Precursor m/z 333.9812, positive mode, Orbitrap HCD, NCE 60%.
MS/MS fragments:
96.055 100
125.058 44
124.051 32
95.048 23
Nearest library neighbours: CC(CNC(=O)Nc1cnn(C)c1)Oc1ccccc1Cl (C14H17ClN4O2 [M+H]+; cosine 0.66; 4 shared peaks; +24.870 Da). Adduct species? [M+H]+. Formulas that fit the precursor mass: C11H9Cl2N3O3S (-0.7 ppm), C14H4FNO6S (-1.2 ppm), C10H6ClF5NO2P (-1.7 ppm), C9H4F5NO5S (+2.7 ppm); 40 CHNOPSFCl formulas within 5 ppm. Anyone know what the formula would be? C11H9Cl2N3O3S. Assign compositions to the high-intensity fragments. 125.058 C5H7N3O+; 124.051 C5H6N3O+; 96.055 C4H6N3+; 95.048 C4H5N3+. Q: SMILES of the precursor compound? COc1nccnc1NS(=O)(=O)c1cccc(Cl)c1Cl.
